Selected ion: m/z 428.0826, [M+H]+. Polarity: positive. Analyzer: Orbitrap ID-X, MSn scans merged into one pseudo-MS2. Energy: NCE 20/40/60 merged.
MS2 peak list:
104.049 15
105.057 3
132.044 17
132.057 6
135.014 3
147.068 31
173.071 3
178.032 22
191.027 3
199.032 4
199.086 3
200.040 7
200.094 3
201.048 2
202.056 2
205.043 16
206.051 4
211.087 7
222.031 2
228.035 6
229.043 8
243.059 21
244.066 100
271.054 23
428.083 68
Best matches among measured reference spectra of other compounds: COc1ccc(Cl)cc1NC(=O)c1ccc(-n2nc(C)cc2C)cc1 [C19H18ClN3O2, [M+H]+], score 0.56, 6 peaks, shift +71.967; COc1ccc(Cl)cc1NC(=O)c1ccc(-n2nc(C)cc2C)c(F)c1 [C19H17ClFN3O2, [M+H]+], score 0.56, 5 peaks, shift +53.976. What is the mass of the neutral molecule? 427.0757. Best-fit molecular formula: C21H18ClN3O3S. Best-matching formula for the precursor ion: C21H19ClN3O3S+. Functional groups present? amide; methoxy; benzene ring; imidazole; thiazole; aryl chloride. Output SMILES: COc1ccc(-c2cn3c(CC(=O)Nc4ccc(OC)c(Cl)c4)csc3n2)cc1.
